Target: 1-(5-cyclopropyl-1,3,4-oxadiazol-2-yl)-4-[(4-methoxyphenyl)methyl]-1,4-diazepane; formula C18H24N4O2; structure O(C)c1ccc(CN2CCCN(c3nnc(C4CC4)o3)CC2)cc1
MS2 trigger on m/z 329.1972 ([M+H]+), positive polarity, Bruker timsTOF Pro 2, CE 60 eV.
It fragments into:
strong (>30%): 121.066 [C8H9O+]
medium (5-30%): 77.039 [C6H5+] 78.047 [C6H6+] 91.055 [C7H7+]
weak (<5%): 106.042
CCS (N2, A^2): 179.9
